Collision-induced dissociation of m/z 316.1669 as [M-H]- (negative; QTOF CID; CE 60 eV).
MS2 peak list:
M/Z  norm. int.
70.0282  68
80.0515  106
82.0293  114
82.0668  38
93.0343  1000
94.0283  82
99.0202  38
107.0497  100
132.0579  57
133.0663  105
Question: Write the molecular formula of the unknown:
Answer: C17H23N3O3
Question: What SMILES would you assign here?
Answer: CC(Cc1ccc(O)cc1)NC(=O)N1CCN(C2CC2)C(=O)C1
